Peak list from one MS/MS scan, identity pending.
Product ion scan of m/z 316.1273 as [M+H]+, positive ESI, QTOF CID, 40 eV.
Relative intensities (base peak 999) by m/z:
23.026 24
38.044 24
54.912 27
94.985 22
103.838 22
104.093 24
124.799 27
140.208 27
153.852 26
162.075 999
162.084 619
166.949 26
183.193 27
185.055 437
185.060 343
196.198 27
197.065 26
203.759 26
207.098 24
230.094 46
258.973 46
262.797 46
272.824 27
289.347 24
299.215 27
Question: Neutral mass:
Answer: 315.1195
Question: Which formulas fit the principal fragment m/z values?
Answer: 230.094 C12H12N3O2+; 185.055 C10H8F3+
Question: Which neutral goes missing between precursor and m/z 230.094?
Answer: C2H5F3
Question: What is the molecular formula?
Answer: C14H16F3N3O2
Question: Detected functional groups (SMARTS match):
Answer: amide; urea; benzene ring; trifluoromethyl
Question: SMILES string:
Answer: CC(NC(N)=O)C(=O)NC1CC1c1ccccc1C(F)(F)F
Question: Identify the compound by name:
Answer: 2-(carbamoylamino)-N-{2-[2-(trifluoromethyl)phenyl]cyclopropyl}propanamide
